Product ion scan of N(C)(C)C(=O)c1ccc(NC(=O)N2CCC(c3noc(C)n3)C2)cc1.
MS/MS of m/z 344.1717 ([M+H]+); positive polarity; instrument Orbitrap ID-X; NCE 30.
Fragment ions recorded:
+++ 30-100% | 138.066 [C6H8N3O+], 180.077 [C8H10N3O2+], 191.081 [C10H11N2O2+], 198.087
++ 5-30% | 68.049 [C4H6N+], 95.060 [C5H7N2+], 137.071 [C7H9N2O+], 146.023 [C8H4NO2+], 151.050 [C7H7N2O2+], 154.097 [C7H12N3O+]
+ 0-5% | 43.018 [C2H3O+], 96.044 [C5H6NO+], 108.055 [C5H6N3+], 109.039 [C5H5N2O+], 120.044 [C7H6NO+], 126.066 [C5H8N3O+]
